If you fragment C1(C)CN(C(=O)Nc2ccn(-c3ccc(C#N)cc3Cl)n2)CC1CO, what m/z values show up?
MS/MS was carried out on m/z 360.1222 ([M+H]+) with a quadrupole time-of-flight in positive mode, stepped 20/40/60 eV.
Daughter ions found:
Product m/z = 69.0699,79.0542,81.0699,96.0812,98.0967,116.1075,142.0532,142.0869,163.0060,175.0060,177.0216,182.0589,202.0174,245.0231,360.1228
Int. = 5,5,10,3,23,73,4,13,4,3,3,5,4,57,100
CCS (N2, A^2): 192.7
